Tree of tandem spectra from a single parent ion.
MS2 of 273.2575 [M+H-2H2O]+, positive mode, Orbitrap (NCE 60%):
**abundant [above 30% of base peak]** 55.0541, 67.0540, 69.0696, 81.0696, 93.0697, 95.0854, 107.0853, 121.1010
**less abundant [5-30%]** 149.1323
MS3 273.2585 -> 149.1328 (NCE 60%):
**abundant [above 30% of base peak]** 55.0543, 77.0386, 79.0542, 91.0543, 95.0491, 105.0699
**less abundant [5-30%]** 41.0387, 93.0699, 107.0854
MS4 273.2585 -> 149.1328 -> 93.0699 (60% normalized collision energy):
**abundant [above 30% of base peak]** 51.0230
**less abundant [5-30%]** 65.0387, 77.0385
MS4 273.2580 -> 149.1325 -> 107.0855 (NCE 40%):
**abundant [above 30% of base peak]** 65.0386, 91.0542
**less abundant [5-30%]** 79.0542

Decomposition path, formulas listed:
C20H33+ -(C9H16)-> C11H17+ -(C4H8)-> C7H9+
C20H33+ -(C9H16)-> C11H17+ -(C3H6)-> C8H11+
1. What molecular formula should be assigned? C20H36O2
2. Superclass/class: Diterpenoids
3. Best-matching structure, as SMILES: C=CC(C)(O)CCC1C(C)(O)CCC2C(C)(C)CCCC21C
4. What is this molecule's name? Sclareol
